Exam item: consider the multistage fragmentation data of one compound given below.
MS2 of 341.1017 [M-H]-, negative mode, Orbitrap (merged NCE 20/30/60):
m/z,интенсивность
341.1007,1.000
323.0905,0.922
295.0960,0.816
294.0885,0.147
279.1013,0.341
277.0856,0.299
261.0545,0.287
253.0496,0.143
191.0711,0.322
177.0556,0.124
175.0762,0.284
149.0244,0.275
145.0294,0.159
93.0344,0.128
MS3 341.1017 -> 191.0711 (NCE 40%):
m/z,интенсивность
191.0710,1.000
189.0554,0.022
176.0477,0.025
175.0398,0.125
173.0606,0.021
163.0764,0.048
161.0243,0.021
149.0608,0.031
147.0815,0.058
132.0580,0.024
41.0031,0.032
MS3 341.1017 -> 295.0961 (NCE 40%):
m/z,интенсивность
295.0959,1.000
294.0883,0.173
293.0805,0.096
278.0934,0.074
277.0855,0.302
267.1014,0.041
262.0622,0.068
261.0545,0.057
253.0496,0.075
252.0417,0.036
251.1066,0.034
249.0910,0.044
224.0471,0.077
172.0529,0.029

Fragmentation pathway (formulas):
C19H17O6- -(C8H6O3)-> C11H11O3-
C19H17O6- -(CH2O2)-> C18H15O4-
Q: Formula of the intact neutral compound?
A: C19H18O6
Q: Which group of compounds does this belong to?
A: Tetralins
Q: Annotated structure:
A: CC1CC(=O)C2=C(C1)C1OC1C1(O)C2C(=O)c2cccc(O)c2C1O
